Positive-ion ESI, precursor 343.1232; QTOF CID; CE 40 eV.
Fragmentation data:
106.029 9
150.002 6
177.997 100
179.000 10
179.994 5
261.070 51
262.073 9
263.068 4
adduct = [M+H]+
formula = C17H18N4O2S
smiles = Cc1cnn(CC2CCCN2C(=O)c2csc(-c3ccco3)n2)c1
